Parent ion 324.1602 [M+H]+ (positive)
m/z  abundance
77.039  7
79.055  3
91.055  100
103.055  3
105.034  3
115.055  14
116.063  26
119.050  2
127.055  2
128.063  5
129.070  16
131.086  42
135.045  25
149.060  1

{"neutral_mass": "323.1521", "candidate_formulas": "C13H27ClN3O2P (-0.1 ppm), C20H21NO3 (+2.4 ppm), C15H22ClN5O (+5.1 ppm), C18H18FN5 (-5.3 ppm), C12H26ClN5OS (-5.4 ppm); 33 CHNOPSFCl formulas within 10 ppm", "formula": "C20H21NO3", "fragments": "131.086 C10H11+; 116.063 C9H8+; 91.055 C7H7+", "diagnostic_ions": "91.055 = benzyl/tropylium; 77.039 = phenyl", "smiles": "O=C(CCc1cccc2c1OCO2)NCC1CCc2ccccc21", "instrument": "Bruker timsTOF Pro 2", "collision_energy": "60 eV", "ccs": "175.9"}
